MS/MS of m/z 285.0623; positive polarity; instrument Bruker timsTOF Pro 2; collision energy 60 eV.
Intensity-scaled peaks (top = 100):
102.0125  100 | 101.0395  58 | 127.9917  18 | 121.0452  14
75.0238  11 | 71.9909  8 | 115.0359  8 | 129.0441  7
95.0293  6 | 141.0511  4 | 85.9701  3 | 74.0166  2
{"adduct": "[M+H]+", "neutral_mass": "284.0543", "precursor_ion": "C11H11F2N4OS+", "fragments": "127.9917 C3H2N3OS+; 121.0452 C8H6F+; 102.0125 C2H4N3S+", "formula": "C11H10F2N4OS", "rdbe": "8", "groups": "urea; benzene ring; aryl fluoride", "smiles": "O=C(NCCc1cc(F)cc(F)c1)Nc1cnns1", "name": "1-[2-(3,5-difluorophenyl)ethyl]-3-(1,2,3-thiadiazol-5-yl)urea"}
